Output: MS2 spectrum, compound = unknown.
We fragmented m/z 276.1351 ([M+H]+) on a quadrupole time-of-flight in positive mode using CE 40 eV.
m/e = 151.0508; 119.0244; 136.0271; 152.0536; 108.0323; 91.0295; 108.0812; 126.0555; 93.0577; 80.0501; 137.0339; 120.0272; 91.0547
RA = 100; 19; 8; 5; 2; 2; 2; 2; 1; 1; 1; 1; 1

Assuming [M+H]+, what neutral mass results? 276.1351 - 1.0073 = 275.1278 Da.
There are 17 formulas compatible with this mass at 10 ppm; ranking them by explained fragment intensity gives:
C14H17N3O3 +3.0 ppm, 95%
C8H18N7O2P +6.8 ppm, 83%
C11H21N3O3S -9.2 ppm, 10%
The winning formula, C14H17N3O3, shows a +3.0 ppm deviation and RDBE 8.
Main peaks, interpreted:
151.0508 C7H7N2O2+, loss of C7H11NO
136.0271 C6H4N2O2+, loss of C8H14NO
119.0244 C6H3N2O+, loss of C8H15NO2
The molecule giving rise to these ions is C#CC1(O)CCN(C(=O)Nc2ccnc(OC)c2)CC1 (C14H17N3O3).
